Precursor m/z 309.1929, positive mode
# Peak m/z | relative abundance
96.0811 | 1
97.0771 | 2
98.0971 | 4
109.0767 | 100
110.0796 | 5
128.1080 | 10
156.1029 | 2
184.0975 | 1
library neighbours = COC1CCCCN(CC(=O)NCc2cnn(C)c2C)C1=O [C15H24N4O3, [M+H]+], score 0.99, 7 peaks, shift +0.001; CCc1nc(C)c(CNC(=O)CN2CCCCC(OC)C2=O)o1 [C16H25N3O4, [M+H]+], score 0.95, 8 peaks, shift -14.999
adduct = [M+H]+
neutral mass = 308.1848
formula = C15H24N4O3
rdbe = 6
smiles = COC1CCCCN(CC(=O)NCc2cn(C)nc2C)C1=O
instrument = Bruker timsTOF Pro 2
collision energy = 40 eV
ccs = 168.6
